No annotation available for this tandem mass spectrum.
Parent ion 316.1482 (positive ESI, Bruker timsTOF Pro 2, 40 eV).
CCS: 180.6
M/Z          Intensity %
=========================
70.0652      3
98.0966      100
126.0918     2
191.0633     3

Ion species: [M+H]+. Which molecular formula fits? C17H21N3OS. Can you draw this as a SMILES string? Cc1nc(NC(=O)CN2CCCCC2)sc1-c1ccccc1.
